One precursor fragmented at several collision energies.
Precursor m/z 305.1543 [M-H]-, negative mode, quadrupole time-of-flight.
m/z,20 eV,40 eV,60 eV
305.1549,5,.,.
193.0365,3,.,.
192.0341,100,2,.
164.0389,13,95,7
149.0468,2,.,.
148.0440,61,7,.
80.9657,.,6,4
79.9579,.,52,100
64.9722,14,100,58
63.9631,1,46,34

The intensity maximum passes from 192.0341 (C6H10NO4S-) at low energy to 79.9579 (O3S-) at high energy.
- Major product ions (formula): 192.0341 C6H10NO4S-; 164.0389 C5H10NO3S-; 148.0440 C5H10NO2S-; 79.9579 O3S-; 64.9722 HO2S-; 63.9631 O2S-
- MolecularFormula: C13H26N2O4S
- Give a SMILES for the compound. CCC(C)C(NS(=O)(=O)N(C)C1CCCCC1)C(=O)O
- Which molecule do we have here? (2S,3S)-2-{[cyclohexyl(methyl)sulfamoyl]amino}-3-methylpentanoic acid
